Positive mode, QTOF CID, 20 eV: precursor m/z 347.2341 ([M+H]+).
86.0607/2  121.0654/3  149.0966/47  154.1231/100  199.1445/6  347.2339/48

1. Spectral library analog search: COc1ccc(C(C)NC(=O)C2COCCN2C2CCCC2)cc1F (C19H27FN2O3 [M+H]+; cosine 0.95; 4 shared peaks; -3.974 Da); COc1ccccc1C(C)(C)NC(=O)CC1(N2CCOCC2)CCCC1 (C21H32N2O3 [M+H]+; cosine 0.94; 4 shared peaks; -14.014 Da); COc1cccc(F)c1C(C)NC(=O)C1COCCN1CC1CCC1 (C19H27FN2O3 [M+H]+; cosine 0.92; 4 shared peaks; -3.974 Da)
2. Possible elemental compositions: C20H30N2O3 (+3.4 ppm), C13H27FN8O2 (+7.9 ppm), C20H33ClF2 (+8.5 ppm); 19 CHNOPSFCl formulas within 10 ppm
3. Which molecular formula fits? C20H30N2O3
4. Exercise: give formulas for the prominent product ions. 199.1445 C10H19N2O2+, 154.1231 C9H16NO+, 149.0966 C10H13O+
5. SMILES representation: CCOc1ccccc1C(C)NC(=O)C1COCCN1C1CCCC1
